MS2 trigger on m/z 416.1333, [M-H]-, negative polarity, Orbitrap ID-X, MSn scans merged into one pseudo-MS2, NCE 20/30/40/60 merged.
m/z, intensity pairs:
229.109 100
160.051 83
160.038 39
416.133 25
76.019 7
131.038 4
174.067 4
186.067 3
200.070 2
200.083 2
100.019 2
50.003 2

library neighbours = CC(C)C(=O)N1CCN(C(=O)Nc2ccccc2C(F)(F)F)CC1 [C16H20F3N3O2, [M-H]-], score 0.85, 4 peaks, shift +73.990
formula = C20H18F3N5O2
smiles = O=C(Nc1ccc(C(F)(F)F)cc1)N1CCN(c2ccc(-c3ccco3)nn2)CC1
